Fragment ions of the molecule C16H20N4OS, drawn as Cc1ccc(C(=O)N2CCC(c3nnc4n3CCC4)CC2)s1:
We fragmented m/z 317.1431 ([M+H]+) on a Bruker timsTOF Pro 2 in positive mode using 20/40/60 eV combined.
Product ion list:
[125.0061,100] C6H5OS+;[317.1437,59] C16H21N4OS+;[219.1246,30] C11H15N4O+;[97.0110,7] C5H5S+;[127.0025,5]
Collision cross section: 174.0
